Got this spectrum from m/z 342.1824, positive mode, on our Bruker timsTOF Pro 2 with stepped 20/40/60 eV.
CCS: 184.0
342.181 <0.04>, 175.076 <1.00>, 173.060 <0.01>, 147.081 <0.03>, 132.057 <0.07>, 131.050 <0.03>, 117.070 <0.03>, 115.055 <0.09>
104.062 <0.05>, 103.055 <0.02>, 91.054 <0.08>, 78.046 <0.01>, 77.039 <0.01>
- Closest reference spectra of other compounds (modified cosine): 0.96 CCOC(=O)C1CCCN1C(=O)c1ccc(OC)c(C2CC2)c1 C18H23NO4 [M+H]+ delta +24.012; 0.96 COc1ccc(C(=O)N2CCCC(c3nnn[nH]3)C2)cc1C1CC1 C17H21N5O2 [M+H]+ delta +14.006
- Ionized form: [M+H]+
- What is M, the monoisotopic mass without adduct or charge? 341.1739
- Formulas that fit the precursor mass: C12H29ClN5O2P (+1.1 ppm), C19H23N3O3 (+3.5 ppm), C14H29FNO5P (-4.7 ppm), C14H29F2N3S2 (-5.8 ppm), C14H21F2N7O (-7.2 ppm); 41 CHNOPSFCl formulas within 10 ppm
- Write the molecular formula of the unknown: C19H23N3O3
- Report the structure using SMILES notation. COc1ccc(C(=O)N2CCCC(c3nc(C)no3)C2)cc1C1CC1
